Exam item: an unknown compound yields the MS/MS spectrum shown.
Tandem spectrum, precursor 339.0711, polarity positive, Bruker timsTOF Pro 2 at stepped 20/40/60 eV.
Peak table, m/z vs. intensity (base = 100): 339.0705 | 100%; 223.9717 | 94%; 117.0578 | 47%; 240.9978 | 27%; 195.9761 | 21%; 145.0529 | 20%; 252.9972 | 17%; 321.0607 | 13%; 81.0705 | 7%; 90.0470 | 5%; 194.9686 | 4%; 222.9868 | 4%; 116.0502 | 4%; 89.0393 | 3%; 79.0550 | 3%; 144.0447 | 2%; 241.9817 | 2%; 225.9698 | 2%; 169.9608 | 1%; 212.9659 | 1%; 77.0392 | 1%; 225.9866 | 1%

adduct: [M+H]+
formula: C15H19BrN2O2
smiles: O=C(NCC1CCCC1O)c1cc(Br)cnc1C1CC1
